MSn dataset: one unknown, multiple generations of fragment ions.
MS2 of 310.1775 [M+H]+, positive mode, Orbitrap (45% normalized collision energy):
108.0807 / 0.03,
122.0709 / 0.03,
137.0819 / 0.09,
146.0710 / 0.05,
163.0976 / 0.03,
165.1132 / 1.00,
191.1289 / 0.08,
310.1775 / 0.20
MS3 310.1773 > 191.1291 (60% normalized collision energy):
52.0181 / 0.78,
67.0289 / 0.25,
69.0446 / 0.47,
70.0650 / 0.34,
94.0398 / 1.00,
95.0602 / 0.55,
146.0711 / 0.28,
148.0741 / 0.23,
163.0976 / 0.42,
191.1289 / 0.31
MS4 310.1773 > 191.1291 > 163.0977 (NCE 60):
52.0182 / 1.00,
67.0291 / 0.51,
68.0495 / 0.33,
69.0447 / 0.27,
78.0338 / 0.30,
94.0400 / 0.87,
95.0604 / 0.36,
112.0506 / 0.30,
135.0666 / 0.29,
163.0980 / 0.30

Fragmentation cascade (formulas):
C16H20N7+ -(C6H5N3)-> C10H15N4+ -(C2H4)-> C8H11N4+
Composition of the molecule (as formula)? C16H19N7
Structure, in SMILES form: CCNc1ccnc(N2CCN(c3cccnc3C#N)CC2)n1
